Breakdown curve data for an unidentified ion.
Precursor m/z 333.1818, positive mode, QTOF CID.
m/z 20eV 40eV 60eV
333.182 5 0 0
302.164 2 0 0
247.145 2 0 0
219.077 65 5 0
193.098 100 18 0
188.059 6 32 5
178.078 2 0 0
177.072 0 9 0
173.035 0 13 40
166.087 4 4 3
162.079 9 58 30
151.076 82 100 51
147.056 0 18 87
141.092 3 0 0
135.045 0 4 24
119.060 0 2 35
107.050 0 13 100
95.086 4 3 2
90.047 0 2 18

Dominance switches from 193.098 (C10H13N2O2+) to 107.050 (C7H7O+) across the collision energy range.
{"adduct": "[M+H]+", "formula": "C18H24N2O4", "smiles": "COc1ccc(Cc2noc(C3CCOC3C(C)C)n2)cc1OC", "name": "3-[(3,4-dimethoxyphenyl)methyl]-5-[2-(propan-2-yl)oxolan-3-yl]-1,2,4-oxadiazole"}
